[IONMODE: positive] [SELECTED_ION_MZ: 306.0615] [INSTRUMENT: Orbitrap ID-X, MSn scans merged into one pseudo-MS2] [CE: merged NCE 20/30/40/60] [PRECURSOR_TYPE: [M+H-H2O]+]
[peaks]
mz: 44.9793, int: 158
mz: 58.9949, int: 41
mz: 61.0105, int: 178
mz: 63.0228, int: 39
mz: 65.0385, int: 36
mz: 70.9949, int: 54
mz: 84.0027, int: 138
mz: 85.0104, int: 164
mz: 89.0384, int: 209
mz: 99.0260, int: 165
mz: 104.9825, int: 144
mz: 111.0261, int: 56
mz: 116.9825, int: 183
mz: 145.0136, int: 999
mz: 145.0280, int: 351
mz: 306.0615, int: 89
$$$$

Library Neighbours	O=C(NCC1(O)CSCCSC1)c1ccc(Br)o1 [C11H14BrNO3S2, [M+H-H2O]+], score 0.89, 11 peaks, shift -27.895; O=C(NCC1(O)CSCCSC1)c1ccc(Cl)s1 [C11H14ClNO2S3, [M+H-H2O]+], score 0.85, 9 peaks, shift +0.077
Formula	C15H17NO3S2
Smiles	O=C(NCC1(O)CSCCSC1)c1cc2ccccc2o1
Name	N-[(6-Hydroxy-1,4-dithiepan-6-yl)methyl]-1-benzofuran-2-carboxamide
